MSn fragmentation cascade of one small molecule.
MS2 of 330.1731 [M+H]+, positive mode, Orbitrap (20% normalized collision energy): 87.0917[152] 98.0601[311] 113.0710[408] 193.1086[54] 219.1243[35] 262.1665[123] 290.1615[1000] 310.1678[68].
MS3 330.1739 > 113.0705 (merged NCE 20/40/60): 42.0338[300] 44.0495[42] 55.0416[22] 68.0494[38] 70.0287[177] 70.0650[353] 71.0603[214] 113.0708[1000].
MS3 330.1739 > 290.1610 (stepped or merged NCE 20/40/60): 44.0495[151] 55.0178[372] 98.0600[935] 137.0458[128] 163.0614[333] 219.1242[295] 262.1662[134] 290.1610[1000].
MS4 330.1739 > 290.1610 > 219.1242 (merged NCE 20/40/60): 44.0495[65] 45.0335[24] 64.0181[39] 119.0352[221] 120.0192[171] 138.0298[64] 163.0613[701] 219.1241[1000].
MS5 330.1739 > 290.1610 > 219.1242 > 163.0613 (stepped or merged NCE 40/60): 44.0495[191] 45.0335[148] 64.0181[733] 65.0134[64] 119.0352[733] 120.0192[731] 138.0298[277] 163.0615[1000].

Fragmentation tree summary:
C14H22F2N5O2+ -(C9H13F2N3O)-> C5H9N2O+
C14H22F2N5O2+ -(F2H2)-> C14H20N5O2+ -(C3H5NO)-> C11H15N4O+ -(C4H8)-> C7H7N4O+
formula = C14H21F2N5O2
smiles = CC(C)Cn1ncc(NC(=O)N2CCNC(=O)C2C)c1C(F)F
